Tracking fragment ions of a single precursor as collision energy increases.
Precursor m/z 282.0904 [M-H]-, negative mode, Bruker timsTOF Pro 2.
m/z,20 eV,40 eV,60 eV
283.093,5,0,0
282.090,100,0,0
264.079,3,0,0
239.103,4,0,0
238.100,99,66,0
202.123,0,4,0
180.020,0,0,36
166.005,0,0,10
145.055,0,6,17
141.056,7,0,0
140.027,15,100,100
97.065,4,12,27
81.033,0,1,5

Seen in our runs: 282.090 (C14H17ClNO3-) tops the low-energy scan, 140.027 (C7H7ClN-) tops the high-energy scan.
Q: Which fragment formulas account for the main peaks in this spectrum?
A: 238.100 C13H17ClNO-; 180.020 C9H7ClNO-; 145.055 C9H7NO-; 140.027 C7H7ClN-; 97.065 C6H9O-
Q: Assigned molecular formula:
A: C14H18ClNO3
Q: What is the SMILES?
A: Cc1ccc(NC(=O)CC(C)(C)CC(=O)O)cc1Cl
